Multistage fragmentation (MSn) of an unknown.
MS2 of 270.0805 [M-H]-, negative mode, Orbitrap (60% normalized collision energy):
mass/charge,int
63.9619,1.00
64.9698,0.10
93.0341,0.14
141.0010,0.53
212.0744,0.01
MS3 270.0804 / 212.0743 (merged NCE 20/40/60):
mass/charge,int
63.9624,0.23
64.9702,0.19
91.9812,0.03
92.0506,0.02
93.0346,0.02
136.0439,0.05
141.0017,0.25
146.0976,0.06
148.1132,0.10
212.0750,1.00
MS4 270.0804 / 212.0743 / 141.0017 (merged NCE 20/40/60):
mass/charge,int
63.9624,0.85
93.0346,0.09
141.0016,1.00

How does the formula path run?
C12H16NO4S-, minus C2H2O2 gives C10H14NO2S-, minus C4H9N gives C6H5O2S-
1. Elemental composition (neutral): C12H17NO4S
2. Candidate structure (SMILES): CC(C)CN(CC(=O)O)S(=O)(=O)c1ccccc1
